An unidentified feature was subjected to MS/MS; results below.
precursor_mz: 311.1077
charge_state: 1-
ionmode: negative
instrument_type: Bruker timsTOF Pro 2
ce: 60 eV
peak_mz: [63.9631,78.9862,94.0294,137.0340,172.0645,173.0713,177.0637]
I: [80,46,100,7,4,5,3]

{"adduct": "[M-H]-", "formula": "C14H20N2O4S", "smiles": "O(c1ncccc1C(=O)NC1(C)CCS(=O)(=O)C1)C(C)C"}
